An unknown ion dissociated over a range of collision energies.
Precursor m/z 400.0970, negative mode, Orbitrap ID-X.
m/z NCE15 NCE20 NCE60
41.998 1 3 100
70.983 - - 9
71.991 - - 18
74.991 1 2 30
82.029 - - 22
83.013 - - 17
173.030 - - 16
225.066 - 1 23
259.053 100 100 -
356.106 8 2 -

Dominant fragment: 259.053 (C13H11N2O2S-) at low energy, 41.998 (CNO-) at high energy.
Adduct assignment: [M-H]-
Top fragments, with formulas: 259.053 C13H11N2O2S-, 225.066 C13H9N2O2-, 83.013 C4H3O2-, 82.029 C4H4NO-, 71.991 C2H2NS-, 41.998 CNO-
Formula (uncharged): C19H19N3O5S
Putative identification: oxacillin
Report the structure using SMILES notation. Cc1onc(-c2ccccc2)c1C(=O)NC1C(=O)N2C1SC(C)(C)C2C(=O)O
